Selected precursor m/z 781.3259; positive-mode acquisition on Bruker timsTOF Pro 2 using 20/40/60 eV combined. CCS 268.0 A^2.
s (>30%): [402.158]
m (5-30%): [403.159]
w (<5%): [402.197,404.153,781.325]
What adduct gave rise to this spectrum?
[2M+Na]+
Deduce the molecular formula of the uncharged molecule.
C17H25N5O3S
